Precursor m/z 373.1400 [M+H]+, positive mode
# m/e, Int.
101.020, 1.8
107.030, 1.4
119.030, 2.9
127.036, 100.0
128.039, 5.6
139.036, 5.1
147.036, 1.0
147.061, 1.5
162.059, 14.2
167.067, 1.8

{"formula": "C17H22F2N2O3S", "fragments": "162.059 C6H12NO2S+; 139.036 C8H5F2+; 127.036 C7H5F2+", "rdbe": "7", "name": "N-[1-(2,6-difluorophenyl)cyclobutyl]-2-[(1,1-dioxo-1lambda6-thiolan-3-yl)(methyl)amino]acetamide", "smiles": "CN(CC(=O)NC1(c2c(F)cccc2F)CCC1)C1CCS(=O)(=O)C1", "instrument": "Bruker timsTOF Pro 2", "collision_energy": "60 eV", "ccs": "183.0"}
